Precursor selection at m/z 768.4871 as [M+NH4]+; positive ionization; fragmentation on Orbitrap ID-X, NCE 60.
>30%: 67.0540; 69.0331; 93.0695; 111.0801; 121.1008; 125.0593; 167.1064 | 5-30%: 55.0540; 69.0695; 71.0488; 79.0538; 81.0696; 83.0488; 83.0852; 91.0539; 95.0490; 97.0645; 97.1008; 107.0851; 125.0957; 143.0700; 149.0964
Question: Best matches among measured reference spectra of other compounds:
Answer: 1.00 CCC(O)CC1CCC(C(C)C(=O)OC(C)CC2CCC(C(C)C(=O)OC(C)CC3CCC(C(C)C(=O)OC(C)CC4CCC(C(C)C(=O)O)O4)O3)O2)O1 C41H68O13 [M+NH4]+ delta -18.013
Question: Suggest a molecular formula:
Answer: C41H66O12
Question: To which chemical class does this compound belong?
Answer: Phenylpropanoids and polyketides / Macrolides and analogues
Question: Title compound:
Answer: Monactin
Question: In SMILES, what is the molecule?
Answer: CCC1CC2CCC(O2)C(C)C(=O)OC(C)CC2CCC(O2)C(C)C(=O)OC(C)CC2CCC(O2)C(C)C(=O)OC(C)CC2CCC(O2)C(C)C(=O)O1
Question: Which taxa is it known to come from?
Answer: Streptomyces griseus, Streptomyces globisporus, Streptomyces araujoniae
